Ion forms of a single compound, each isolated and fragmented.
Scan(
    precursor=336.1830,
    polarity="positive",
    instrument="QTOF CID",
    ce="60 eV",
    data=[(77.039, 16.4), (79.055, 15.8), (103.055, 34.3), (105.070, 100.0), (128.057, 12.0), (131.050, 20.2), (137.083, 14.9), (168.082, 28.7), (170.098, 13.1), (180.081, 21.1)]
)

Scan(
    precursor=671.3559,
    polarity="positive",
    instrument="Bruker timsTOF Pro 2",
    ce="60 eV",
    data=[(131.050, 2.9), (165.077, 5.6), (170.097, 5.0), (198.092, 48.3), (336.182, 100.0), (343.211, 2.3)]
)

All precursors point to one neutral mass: 335.1757 from 336.1830 as [M+H]+; 335.1743 from 671.3559 as [2M+H]+.
1. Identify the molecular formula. C19H21N5O
2. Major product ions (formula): from the [M+H]+ precursor, 180.081 C13H10N+; 168.082 C12H10N+; 105.070 C8H9+; 103.055 C8H7+; 77.039 C6H5+
3. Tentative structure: Cc1nnc2n1CCN(C(=O)c1cccn1CCc1ccccc1)C2
